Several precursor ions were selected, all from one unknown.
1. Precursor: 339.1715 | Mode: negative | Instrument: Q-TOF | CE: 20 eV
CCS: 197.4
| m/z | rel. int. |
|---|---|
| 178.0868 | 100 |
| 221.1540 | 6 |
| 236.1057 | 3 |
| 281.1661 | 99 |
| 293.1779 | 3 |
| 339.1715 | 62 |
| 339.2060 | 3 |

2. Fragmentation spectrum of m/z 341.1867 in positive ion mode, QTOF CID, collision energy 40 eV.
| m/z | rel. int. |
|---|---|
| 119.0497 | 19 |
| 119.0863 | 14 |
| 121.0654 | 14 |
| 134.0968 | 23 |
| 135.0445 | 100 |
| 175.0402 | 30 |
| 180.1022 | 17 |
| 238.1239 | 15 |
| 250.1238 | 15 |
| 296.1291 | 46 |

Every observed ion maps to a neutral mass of 340.1788 from 339.1715 as [M-H]-, 340.1794 from 341.1867 as [M+H]+.
FORMULA: C20H24N2O3
FRAGMENTS: from the [M+H]+ precursor, 296.1291 C18H18NO3+, 175.0402 C10H7O3+, 135.0445 C8H7O2+, 134.0968 C9H12N+, 119.0497 C8H7O+
SMILES: Cc1ccc(NC(=O)COc2cc(C(=O)N(C)C)ccc2C)cc1C
